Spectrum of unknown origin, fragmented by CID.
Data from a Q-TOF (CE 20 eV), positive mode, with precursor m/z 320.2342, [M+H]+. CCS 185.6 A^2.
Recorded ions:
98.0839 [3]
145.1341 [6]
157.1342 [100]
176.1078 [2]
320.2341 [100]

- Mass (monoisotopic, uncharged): 319.2260
- Identify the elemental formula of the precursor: C18H30N3O2+
- For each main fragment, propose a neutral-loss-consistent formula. 157.1342 C8H17N2O+; 145.1341 C7H17N2O+; 98.0839 C5H10N2+
- Loss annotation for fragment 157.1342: C10H13NO
- Give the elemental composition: C18H29N3O2
- Unsaturation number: 6
- Notes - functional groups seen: amide; methoxy; tertiary amine; benzene ring; piperazine
- Please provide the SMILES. COCCN1CCN(CCC(=O)NC(C)c2ccccc2)CC1
